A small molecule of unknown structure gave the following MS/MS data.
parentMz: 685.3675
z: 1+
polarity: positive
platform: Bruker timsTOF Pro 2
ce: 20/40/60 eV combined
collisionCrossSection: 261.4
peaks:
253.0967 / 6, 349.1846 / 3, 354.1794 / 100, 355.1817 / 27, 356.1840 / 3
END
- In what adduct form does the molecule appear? [2M+Na]+
- Monoisotopic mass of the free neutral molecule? 331.1896
- Determine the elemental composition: C18H25N3O3
- What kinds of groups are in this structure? amide; alcohol; urea; benzene ring; piperidine
- SMILES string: O=C(Nc1cccc(C(=O)N2CCCCC2)c1)N1CCCC(O)C1
- Compound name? 3-hydroxy-N-[3-(piperidine-1-carbonyl)phenyl]piperidine-1-carboxamide
